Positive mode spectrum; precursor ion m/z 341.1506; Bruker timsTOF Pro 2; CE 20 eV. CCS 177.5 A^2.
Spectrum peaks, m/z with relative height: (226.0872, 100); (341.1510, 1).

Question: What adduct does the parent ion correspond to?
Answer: [M+H]+
Question: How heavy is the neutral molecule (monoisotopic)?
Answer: 340.1423
Question: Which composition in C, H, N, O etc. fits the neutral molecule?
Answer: C19H20N2O4
Question: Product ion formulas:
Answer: 226.0872 C14H12NO2+
Question: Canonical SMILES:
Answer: c1cccc(Nc2cccc(OC)c2)c1C(=O)N1CCC(C(=O)O)C1
